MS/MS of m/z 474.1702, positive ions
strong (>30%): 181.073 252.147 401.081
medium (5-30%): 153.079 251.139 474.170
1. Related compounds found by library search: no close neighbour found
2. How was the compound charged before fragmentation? [M+H]+
3. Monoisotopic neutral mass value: 473.1621
4. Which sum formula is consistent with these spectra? C23H27N3O6S
5. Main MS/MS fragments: 401.081 C19H17N2O6S+; 252.147 C13H20N2O3+; 251.139 C13H19N2O3+; 181.073 C9H11NO3+; 153.079 C8H11NO2+
6. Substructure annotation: amide, methoxy, aniline nitrogen, sulfonamide, benzene ring, pyridine
7. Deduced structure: CCN(CC)C(=O)c1cc(NS(=O)(=O)c2ccc3[nH]c(=O)cc(C)c3c2)c(OC)c(OC)c1
8. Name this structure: N,N-diethyl-3,4-dimethoxy-5-{[(4-methyl-2-oxo-1,2-dihydroquinolin-6-yl)sulfonyl]amino}benzamide
9. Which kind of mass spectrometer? Orbitrap ID-X
10. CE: NCE 20%
